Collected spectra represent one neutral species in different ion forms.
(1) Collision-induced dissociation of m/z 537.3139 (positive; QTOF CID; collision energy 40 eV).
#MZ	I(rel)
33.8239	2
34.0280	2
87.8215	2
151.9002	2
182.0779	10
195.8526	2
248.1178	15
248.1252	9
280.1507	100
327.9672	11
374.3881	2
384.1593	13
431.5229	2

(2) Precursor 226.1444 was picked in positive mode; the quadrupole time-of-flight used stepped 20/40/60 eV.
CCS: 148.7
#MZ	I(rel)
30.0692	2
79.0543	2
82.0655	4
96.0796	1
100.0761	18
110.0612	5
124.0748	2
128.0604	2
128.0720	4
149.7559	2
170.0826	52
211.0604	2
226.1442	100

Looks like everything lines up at 257.1623 from 537.3139 as [2M+Na]+, 257.1633 from 226.1444 as [M+H-CH3OH]+ neutral.
Assigned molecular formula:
C13H23NO4
Fragment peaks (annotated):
from the [2M+Na]+ precursor, 280.1507 C13H23NNaO4+, 248.1252 C12H19NNaO3+, 182.0779 C7H13NNaO3+
Any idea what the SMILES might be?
COCC1(C(=O)O)CCCN1C(=O)CC(C)(C)C
